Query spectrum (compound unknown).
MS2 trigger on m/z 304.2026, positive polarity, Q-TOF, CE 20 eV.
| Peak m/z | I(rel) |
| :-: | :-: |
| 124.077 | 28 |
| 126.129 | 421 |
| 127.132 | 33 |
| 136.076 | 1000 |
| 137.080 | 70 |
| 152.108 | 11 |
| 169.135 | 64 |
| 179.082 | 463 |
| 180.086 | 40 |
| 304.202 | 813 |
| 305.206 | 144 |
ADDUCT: [M+H]+
FORMULA: C17H25N3O2
SMILES: Cc1ccc(CNC(=O)N2CC3CCCC(C3)C2)c(=O)n1C
